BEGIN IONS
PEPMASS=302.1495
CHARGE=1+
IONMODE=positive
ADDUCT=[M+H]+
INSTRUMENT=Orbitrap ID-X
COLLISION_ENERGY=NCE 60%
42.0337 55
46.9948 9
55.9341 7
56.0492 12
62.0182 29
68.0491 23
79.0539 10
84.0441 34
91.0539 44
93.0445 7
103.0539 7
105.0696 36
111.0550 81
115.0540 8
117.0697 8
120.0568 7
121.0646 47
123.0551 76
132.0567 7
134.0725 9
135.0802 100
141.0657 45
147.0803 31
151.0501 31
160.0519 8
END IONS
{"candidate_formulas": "C14H21F2N3S (-0.7 ppm), C16H19N3O3 (-1.4 ppm), C10H20N7O2P (+2.0 ppm), C9H16FN9O2 (+3.7 ppm), C9H25ClN5O2P (-4.0 ppm); 15 CHNOPSFCl formulas within 5 ppm", "formula": "C16H19N3O3", "fragments": "135.0802 C9H11O+, 123.0551 C6H7N2O+, 121.0646 C8H9O+, 111.0550 C5H7N2O+, 42.0337 C2H4N+", "diagnostic_ions": "121.0646 = methoxybenzyl; 91.0539 = benzyl/tropylium", "smiles": "COc1ccc(CCNC(=O)Cn2cncc(C)c2=O)cc1"}
